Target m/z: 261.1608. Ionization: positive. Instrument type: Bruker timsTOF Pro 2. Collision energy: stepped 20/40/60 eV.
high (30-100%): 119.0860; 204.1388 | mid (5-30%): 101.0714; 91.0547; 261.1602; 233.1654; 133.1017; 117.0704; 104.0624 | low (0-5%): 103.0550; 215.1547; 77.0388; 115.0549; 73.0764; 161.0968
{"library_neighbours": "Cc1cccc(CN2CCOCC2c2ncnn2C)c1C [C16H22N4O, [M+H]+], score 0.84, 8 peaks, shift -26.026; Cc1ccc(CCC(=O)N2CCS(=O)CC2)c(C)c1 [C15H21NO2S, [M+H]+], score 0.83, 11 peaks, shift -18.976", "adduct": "[M+H]+", "formula": "C15H20N2O2", "smiles": "Cc1ccc(CCC(=O)N2CCNC(=O)C2)c(C)c1"}
